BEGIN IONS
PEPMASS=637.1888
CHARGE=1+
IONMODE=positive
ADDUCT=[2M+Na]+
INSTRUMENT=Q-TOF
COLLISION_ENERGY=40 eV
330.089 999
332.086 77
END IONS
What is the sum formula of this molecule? C14H17N3O3S. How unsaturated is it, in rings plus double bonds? 8.
